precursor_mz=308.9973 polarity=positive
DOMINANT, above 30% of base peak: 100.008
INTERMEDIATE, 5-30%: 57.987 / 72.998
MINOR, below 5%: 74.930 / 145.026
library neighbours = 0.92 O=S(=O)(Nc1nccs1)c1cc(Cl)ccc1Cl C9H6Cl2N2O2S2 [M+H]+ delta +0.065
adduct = [M+H]+
formula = C10H7F3N2O2S2
fragments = 100.008 C3H4N2S+
smiles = s1ccnc1NS(=O)(=O)c1cccc(C(F)(F)F)c1
instrument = Orbitrap ID-X
collision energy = NCE 60%
